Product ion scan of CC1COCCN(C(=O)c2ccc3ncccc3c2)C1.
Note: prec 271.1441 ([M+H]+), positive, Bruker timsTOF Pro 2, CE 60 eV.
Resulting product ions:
77.0393:90[C6H5+] 102.0471:128 103.0549:136 128.0504:167[C9H6N+] 129.0581:999[C9H7N+] 130.0657:451[C9H8N+] 143.0744:39 158.0612:46[C10H8NO+]
CCS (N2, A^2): 168.4
